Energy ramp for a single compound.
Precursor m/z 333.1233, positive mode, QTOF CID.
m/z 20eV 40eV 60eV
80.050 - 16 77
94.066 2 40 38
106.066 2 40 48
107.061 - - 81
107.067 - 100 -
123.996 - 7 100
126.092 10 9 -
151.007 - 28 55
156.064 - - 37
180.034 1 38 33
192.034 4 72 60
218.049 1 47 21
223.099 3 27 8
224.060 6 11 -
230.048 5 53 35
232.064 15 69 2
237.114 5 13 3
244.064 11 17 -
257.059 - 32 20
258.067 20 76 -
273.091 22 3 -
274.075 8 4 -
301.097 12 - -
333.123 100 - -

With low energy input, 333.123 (C15H18ClN6O+) is the prominent product ion; with high energy input, 123.996 (C6H3ClN+) is.
Question: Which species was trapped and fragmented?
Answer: [M+H]+
Question: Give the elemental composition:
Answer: C15H17ClN6O
Question: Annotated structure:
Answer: COC1CN(c2nc(C)c(C#N)cc2Cl)CC1c1cn(C)nn1
